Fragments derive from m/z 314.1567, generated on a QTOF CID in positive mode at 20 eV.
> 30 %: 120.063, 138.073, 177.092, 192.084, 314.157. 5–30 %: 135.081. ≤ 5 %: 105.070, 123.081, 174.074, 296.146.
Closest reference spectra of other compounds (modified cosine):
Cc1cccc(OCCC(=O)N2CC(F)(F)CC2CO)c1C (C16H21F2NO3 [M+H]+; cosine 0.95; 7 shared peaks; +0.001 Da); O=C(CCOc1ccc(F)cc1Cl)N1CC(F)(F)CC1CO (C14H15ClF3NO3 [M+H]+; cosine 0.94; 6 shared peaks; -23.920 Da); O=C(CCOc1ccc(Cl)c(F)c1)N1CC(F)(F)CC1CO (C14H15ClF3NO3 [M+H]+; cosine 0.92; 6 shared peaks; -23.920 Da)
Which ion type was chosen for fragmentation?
[M+H]+
Possible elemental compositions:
C16H21F2NO3 (+1.5 ppm), C11H22ClF2N5O (+4.2 ppm), C16H24FNO2S (-5.6 ppm), C9H24FN7S2 (-7.8 ppm); 28 CHNOPSFCl formulas within 10 ppm
Which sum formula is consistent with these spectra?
C16H21F2NO3
Which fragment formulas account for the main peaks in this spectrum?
296.146 C16H20F2NO2+, 192.084 C8H12F2NO2+, 138.073 C5H10F2NO+, 120.063 C5H8F2N+
What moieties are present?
amide, alcohol, benzene ring, pyrrolidine
Any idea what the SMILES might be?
Cc1ccc(OCCC(=O)N2CC(F)(F)CC2CO)cc1C
